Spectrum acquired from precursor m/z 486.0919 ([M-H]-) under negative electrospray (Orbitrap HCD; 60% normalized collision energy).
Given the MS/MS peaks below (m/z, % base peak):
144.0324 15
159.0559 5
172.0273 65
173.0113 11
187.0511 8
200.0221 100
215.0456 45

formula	C23H16F3N3O6
rdbe	16
groups	carboxylic acid; benzene ring; pyrimidine; trifluoromethyl
smiles	Cn1c(=O)oc2cc(-n3cc(C(=O)O)c(=O)n(C4CCc5c4cccc5C(F)(F)F)c3=O)ccc21
name	Fulacimstat
